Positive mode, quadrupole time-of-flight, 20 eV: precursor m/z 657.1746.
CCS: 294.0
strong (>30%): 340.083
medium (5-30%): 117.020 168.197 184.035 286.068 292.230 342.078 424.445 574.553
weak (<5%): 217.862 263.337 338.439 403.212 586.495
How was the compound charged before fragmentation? [2M+Na]+. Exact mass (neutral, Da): 317.0931. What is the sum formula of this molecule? C16H16ClN3O2. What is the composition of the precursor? C32H32Cl2N6NaO4+. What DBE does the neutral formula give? 10.
